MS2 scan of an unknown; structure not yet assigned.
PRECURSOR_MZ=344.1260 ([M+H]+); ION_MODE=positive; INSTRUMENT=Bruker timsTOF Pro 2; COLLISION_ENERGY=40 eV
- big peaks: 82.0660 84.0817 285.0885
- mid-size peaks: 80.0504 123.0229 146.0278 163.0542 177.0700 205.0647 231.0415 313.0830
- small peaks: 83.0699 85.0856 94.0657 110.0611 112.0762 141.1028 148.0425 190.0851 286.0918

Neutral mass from [M+H]+: 344.1260 - 1.0073 = 343.1187 Da.
Only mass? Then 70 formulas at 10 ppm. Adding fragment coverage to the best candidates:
C10H14F5N7O +2.1 ppm, 96%
C12H20F3N3O3S +2.8 ppm, 96%
C16H18N5O2P -3.2 ppm, 96%
While C12H20F3N3O3S and C10H14F5N7O explain an equal share of the peaks, the assignment goes to C12H20F3N3O3S (+2.8 ppm, RDBE 3).
Assigned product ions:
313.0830 C11H16F3N2O3S+, loss of methylamine (CH5N)
285.0885 C10H16F3N2O2S+, loss of C2H5NO
177.0700 C6H13N2O2S+, loss of C6H8F3NO
84.0817 C5H10N+, loss of C7H11F3N2O3S; tetrahydropyridinium (piperidine type)
82.0660 C5H8N+, loss of C7H13F3N2O3S
Cleaved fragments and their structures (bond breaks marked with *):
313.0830 *S(=O)(=O)N1CCC(C(=O)NC2(C(F)(F)F)CCC2)CC1
177.0700 *C1CCN(S(=O)(=O)NC)CC1
84.0817 *C1CCN(*)CC1
82.0660 *C1CCN(*)CC1
Answer: 1-(methylsulfamoyl)-N-[1-(trifluoromethyl)cyclobutyl]piperidine-4-carboxamide; C12H20F3N3O3S; C(F)(F)(F)C1(NC(=O)C2CCN(S(=O)(=O)NC)CC2)CCC1
